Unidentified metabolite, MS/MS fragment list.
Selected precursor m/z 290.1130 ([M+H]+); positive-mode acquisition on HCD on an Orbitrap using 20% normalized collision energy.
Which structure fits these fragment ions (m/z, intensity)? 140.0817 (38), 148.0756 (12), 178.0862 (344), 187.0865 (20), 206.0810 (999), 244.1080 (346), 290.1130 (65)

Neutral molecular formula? C14H15N3O4. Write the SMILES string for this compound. Cc1nc(CN2CCOc3ccccc3C2C(=O)O)no1.
